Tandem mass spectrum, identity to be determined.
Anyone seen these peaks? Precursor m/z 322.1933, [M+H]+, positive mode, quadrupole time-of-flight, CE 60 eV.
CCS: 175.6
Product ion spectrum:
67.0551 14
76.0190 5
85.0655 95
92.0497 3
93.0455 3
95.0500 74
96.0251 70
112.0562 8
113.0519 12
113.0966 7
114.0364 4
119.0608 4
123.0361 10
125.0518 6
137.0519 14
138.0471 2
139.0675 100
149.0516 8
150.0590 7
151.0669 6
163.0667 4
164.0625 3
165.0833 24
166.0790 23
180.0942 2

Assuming [M+H]+, subtracting the adduct gives 322.1933 - 1.0073 = 321.1860 Da for the neutral.
Within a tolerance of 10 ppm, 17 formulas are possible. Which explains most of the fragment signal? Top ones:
C18H28NO2P +0.8 ppm, 79%
C17H24FN3O2 +2.4 ppm, 100%
C10H21F2N9O +7.2 ppm, 79%
C12H27N5O3S +8.0 ppm, 92%
C15H32NO2PS -9.7 ppm, 78%
Result: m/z 113.0519 explained (C5H6FN2+, C17H24FN3O2); not explained (C12H27N5O3S).
Assigned: C17H24FN3O2; ppm error +2.4; rings + double bonds 7.
Proposed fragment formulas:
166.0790 C8H9FN3+, loss of C9H16O2
165.0833 C9H10FN2+, loss of C8H15NO2
139.0675 C7H8FN2+, loss of C10H17NO2
137.0519 C7H6FN2+, loss of C10H19NO2
123.0361 C6H4FN2+, loss of C11H21NO2
113.0519 C5H6FN2+, loss of C12H19NO2
96.0251 C5H3FN+, loss of C12H22N2O2
85.0655 C5H9O+, loss of C12H16FN3O
67.0551 C5H7+, loss of C12H18FN3O2
The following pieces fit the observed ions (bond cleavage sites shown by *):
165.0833 *CCN(CC*)c1cccc(F)n1
113.0519 *N(*)c1cccc(F)n1
96.0251 *c1cccc(F)n1
85.0655 *OC1(*)CCCC1
What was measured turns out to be CCOC1(C(=O)N2CCN(c3cccc(F)n3)CC2)CCCC1, i.e. C17H24FN3O2.
